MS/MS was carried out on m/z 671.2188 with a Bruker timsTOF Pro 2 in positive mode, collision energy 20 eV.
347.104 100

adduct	[2M+Na]+
formula	C15H20N2O4S
